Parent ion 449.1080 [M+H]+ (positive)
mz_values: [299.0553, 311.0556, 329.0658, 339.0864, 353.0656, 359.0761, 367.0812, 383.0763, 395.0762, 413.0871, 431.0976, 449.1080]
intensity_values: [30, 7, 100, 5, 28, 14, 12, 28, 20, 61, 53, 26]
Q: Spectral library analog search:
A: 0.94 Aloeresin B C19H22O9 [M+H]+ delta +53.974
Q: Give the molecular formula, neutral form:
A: C21H20O11
Q: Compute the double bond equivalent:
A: 12
Q: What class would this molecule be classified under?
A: Phenylpropanoids and polyketides > Flavonoids > Flavonoid glycosides
Q: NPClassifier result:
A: Shikimates and Phenylpropanoids / Flavonoids / Flavones
Q: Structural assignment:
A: O=c1cc(-c2ccc(O)c(O)c2)oc2c(C3OC(CO)C(O)C(O)C3O)c(O)cc(O)c12
Q: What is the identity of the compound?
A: Orientin
Q: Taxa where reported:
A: Passiflora incarnata, Vitex polygama, Trollius chinensis, Retama sphaerocarpa, among others
Q: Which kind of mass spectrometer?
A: Orbitrap ID-X
Q: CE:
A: NCE 30
